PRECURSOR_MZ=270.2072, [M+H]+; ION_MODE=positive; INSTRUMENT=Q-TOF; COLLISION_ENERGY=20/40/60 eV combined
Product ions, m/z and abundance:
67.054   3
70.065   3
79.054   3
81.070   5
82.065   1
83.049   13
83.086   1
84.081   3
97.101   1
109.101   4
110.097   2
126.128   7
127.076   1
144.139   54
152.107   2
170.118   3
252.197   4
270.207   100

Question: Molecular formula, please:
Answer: C15H27NO3
Question: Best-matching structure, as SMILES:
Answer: CC(C)C1(CO)CCN(C(=O)CC2CCOCC2)C1
